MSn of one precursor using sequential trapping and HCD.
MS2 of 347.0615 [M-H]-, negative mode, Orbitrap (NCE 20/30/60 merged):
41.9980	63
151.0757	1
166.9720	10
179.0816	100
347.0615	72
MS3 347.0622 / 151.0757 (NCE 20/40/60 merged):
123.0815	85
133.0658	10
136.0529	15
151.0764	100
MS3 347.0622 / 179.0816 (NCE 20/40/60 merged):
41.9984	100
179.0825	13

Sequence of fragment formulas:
C17H16ClN2O2S-, minus C8H5ClS gives C9H11N2O2-
1. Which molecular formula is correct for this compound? C17H17ClN2O2S
2. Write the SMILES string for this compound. CC1(C)CC(=O)CC(=NNC(=O)c2sc3ccccc3c2Cl)C1
